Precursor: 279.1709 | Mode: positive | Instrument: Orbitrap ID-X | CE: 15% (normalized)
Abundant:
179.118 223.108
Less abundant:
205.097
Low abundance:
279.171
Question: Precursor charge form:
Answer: [M+H]+
Question: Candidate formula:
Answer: C15H22N2O3
Question: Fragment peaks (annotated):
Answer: 223.108 C11H15N2O3+; 205.097 C11H13N2O2+; 179.118 C10H15N2O+
Question: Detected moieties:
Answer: carbamate, pyridine, piperidine
Question: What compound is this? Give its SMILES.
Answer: O=C(OC(C)(C)C)N1CCCC(c2cccc(=O)[nH]2)C1
